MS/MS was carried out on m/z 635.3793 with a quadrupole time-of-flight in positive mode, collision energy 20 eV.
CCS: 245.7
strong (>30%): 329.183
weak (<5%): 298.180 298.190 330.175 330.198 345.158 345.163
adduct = [2M+Na]+
formula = C17H26N2O3
fragments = 329.183 C17H26N2NaO3+
